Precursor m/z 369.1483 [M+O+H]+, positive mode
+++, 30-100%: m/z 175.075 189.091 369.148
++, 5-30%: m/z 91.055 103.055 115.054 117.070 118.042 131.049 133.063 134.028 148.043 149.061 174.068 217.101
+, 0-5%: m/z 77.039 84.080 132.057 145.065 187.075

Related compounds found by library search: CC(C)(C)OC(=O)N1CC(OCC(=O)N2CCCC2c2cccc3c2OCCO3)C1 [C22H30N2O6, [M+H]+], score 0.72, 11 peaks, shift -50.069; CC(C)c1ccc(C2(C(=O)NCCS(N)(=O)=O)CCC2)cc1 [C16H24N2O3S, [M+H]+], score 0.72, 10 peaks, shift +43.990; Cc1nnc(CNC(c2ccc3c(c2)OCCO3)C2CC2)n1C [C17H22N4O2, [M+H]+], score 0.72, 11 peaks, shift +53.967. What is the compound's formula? C17H24N2O4S. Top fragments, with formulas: 189.091 C12H13O2+; 175.075 C11H11O2+; 148.043 C5H10NO2S+. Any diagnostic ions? 91.055 = benzyl/tropylium. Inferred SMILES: O=S1(=O)CCCN1CCN1CCCC1c1cccc2c1OCCO2. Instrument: Bruker timsTOF Pro 2. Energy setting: 20/40/60 eV combined. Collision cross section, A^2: 178.9.
